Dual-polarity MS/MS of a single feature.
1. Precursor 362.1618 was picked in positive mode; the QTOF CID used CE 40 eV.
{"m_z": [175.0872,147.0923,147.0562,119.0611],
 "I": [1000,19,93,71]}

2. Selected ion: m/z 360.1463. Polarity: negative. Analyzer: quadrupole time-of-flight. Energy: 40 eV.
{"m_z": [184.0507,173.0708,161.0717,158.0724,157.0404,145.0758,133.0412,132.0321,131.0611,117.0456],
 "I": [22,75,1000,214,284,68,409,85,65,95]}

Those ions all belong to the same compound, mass 361.1545 from 362.1618 as [M+H]+, 361.1536 from 360.1463 as [M-H]-.
Formula: C20H19N5O2
Fragments: from the [M-H]- precursor, 161.0717 C9H9N2O-; 158.0724 C9H8N3-; 157.0404 C9H5N2O-; 133.0412 C7H5N2O-; 117.0456 C7H5N2-
Name: 2-(3-ethyl-2-oxo-2,3-dihydro-1H-1,3-benzodiazol-1-yl)-N-[3-(1H-pyrazol-1-yl)phenyl]acetamide
Smiles: CCn1c(=O)n(CC(=O)Nc2cccc(-n3cccn3)c2)c2ccccc21
